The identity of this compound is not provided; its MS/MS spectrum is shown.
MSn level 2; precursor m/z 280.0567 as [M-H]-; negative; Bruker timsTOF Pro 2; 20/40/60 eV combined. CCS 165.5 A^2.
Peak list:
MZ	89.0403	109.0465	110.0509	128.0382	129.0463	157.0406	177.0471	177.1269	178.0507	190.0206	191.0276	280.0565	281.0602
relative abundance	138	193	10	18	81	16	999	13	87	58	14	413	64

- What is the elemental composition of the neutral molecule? C12H12FN3O2S
- Which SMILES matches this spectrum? c1cc(C)cc(C(=O)Nc2nc(COC)ns2)c1F
